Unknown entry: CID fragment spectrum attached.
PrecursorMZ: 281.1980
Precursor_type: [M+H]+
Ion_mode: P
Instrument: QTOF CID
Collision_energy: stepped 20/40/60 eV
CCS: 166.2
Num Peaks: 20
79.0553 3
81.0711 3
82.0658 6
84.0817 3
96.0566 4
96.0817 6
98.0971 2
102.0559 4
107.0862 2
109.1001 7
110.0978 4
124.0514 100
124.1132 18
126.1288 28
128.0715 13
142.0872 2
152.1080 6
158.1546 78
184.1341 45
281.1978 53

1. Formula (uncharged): C14H24N4O2
2. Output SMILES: CCCC1(COC)CCCN1C(=O)Nc1ccnn1C
